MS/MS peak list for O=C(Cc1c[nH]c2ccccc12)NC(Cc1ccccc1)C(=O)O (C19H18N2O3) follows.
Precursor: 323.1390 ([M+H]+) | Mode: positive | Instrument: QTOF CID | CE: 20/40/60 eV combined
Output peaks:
pk 77.038 4 C6H5+
pk 103.054 8 C8H7+
pk 120.081 26 C8H10N+
pk 130.066 100 C9H8N+
pk 166.087 14 C9H12NO2+
pk 277.134 4 C18H17N2O+
CCS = 171.3
